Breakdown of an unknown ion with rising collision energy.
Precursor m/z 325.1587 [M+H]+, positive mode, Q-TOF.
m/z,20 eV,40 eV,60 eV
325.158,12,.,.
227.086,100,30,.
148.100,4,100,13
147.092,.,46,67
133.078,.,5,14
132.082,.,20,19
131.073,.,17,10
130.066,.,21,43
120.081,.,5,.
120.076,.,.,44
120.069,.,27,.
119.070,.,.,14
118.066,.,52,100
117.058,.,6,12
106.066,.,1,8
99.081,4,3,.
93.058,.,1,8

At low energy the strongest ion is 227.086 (C10H15N2O2S+), but at high energy 118.066 (C8H8N+) outgrows it.
Q: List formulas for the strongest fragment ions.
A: 227.086 C10H15N2O2S+, 148.100 C9H12N2+, 147.092 C9H11N2+, 132.082 C9H10N+, 131.073 C9H9N+, 130.066 C9H8N+, 118.066 C8H8N+, 117.058 C8H7N+
Q: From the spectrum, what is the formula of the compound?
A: C16H24N2O3S
Q: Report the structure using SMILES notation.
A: CCC(C)CC(=O)N1CCN(S(C)(=O)=O)c2ccccc2C1
Q: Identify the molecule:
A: 1-(1-methanesulfonyl-2,3,4,5-tetrahydro-1H-1,4-benzodiazepin-4-yl)-3-methylpentan-1-one
